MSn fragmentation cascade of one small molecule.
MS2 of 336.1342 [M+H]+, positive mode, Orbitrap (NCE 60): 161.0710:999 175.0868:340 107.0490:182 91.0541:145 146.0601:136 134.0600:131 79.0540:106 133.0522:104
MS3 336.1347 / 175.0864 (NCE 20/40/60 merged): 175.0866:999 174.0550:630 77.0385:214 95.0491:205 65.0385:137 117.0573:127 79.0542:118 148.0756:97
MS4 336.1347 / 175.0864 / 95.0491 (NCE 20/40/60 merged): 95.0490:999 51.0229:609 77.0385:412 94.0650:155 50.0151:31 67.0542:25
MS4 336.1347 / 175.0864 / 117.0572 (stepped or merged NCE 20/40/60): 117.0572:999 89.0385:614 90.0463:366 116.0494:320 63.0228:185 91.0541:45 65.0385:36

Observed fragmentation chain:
C19H18N3O3+, minus C9H7NO2 gives C10H11N2O+, minus C4H4N2 gives C6H7O+
C19H18N3O3+, minus C9H7NO2 gives C10H11N2O+, minus C2H4NO gives C8H7N+
Formula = C19H17N3O3
Smiles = COc1ccccc1-c1cc(CNc2nc3cc(C)ccc3o2)on1
